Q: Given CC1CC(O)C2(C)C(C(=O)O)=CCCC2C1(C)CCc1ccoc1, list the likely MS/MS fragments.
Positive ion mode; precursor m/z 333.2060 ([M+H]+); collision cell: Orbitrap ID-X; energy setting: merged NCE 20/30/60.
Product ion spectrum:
mz,intensity
79.0539,98
81.0332,81
81.0697,70
125.0594,87
269.1893,73
297.1857,100
315.1957,90
